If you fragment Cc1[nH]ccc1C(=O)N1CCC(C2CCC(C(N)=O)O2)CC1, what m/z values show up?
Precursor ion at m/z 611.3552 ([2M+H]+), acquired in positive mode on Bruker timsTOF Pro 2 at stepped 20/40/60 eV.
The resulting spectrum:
108.0450  31.9, 154.1218  4.4, 199.1447  62.9
306.1818  100.0
